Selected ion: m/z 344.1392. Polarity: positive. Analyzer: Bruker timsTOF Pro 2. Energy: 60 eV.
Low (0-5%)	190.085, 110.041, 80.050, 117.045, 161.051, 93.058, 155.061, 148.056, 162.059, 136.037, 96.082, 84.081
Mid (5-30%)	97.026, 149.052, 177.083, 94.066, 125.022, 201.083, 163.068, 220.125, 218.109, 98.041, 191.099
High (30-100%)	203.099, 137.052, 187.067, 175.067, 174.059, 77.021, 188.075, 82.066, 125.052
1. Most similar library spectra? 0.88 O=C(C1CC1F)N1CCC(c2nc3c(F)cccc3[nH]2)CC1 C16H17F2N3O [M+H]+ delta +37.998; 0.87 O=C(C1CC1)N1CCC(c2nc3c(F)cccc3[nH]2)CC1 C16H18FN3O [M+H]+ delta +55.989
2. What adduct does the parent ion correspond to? [M+H]+
3. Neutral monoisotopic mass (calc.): 343.1308
4. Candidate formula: C16H17F4N3O
5. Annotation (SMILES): FC(F)(F)CCC(=O)N1CCC(c2nc3c(F)cccc3[nH]2)CC1
